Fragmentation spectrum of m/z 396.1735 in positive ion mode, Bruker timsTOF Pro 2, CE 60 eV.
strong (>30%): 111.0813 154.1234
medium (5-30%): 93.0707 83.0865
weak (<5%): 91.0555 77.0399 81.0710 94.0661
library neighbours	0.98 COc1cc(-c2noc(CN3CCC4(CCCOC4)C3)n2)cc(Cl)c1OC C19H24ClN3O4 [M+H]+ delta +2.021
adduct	[M+H]+
formula	C19H23F2N3O4
smiles	COc1cc(-c2noc(CN3CCC4(CCCOC4)C3)n2)ccc1OC(F)F
name	2-({3-[4-(difluoromethoxy)-3-methoxyphenyl]-1,2,4-oxadiazol-5-yl}methyl)-7-oxa-2-azaspiro[4.5]decane
